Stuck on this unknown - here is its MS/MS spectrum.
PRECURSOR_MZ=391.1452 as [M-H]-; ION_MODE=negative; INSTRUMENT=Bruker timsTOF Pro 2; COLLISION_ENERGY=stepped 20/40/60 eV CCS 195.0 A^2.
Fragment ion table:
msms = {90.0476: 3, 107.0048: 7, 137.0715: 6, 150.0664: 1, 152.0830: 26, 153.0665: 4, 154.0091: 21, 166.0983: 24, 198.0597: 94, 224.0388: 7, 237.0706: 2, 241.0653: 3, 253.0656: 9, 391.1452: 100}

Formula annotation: C18H24N4O4S. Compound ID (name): N-ethyl-4-{2-[3-(3-methyl-1,2,4-oxadiazol-5-yl)piperidin-1-yl]-2-oxoethyl}benzene-1-sulfonamide. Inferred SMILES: CCNS(=O)(=O)c1ccc(CC(=O)N2CCCC(c3nc(C)no3)C2)cc1.
